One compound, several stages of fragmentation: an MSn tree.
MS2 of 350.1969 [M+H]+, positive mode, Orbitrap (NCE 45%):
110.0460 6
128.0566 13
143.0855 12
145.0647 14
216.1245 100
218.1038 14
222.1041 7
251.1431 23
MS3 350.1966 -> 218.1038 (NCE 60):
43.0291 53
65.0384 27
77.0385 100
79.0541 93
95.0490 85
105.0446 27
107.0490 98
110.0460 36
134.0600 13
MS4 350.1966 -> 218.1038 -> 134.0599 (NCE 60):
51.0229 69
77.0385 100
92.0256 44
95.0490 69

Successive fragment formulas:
C20H24N5O+ -(C10H12)-> C10H12N5O+
Q: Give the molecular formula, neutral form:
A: C20H23N5O
Q: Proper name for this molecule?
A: 5-(4-ethylphenyl)-7-(2-methoxyphenyl)-4,5,6,7-tetrahydro[1,2,4]triazolo[1,5-a]pyrimidin-2-ylamine
Q: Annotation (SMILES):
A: CCc1ccc(C2CC(c3ccccc3OC)n3nc(N)nc3N2)cc1
